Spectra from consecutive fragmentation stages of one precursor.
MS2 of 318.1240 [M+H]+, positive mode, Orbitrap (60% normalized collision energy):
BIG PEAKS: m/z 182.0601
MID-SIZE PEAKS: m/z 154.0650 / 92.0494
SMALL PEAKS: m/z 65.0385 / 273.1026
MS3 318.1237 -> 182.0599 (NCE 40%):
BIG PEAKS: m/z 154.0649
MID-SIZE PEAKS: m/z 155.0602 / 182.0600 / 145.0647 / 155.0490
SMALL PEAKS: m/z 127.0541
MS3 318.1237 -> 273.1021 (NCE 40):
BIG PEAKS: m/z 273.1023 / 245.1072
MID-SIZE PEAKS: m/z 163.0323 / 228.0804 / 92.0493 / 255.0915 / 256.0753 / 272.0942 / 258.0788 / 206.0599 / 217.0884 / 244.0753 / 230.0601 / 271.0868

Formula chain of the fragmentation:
C19H16N3O2+ -(C7H8N2O)-> C12H8NO+
C19H16N3O2+ -(CH3NO)-> C18H13N2O+
{"formula": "C19H15N3O2", "smiles": "O=C(CN1C(=O)c2cccc3cccc1c23)NCc1cccnc1"}
